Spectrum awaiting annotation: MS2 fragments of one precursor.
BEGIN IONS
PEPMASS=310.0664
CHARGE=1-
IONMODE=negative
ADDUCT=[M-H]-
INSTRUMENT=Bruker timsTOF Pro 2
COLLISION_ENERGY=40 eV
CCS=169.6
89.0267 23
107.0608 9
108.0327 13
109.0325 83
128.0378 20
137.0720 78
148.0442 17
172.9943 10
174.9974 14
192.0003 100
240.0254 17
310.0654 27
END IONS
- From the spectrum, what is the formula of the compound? C13H14FN3O3S
- SMILES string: C1CC(n2cc(S(=O)(=O)Nc3ccccc3F)cn2)CO1
